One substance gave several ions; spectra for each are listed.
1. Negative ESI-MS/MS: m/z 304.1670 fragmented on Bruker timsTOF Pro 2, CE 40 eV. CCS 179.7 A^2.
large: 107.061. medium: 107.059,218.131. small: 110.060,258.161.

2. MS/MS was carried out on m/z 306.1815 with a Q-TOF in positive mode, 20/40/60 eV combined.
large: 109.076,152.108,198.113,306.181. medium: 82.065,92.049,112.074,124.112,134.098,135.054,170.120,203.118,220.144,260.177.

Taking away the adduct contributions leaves 305.1743 from 304.1670 as [M-H]-; 305.1742 from 306.1815 as [M+H]+.
{"formula": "C16H23N3O3", "fragments": "from the [M-H]- precursor, 218.131 C12H16N3O-; 107.061 C6H7N2-", "smiles": "CCC(C(=O)O)N1CCC(C(=O)Nc2ccc(C)cn2)CC1"}
